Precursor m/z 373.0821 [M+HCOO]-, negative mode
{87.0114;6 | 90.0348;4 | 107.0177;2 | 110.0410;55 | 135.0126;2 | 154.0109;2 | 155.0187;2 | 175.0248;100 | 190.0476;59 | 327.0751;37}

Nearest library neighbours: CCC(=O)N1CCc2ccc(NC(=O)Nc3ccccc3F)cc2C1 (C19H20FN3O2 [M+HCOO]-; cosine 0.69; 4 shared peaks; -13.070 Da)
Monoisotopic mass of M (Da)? 328.0835
Suggest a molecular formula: C15H12F4N2O2
Annotate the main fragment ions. 327.0751 C15H11F4N2O2-; 175.0248 C7H4F3NO-; 110.0410 C6H5FN-; 90.0348 C6H4N-
Compound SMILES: COc1ccc(C(F)(F)F)cc1NC(=O)Nc1ccccc1F
MS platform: Orbitrap ID-X, MSn scans merged into one pseudo-MS2
Which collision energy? merged NCE 15/20/40/60
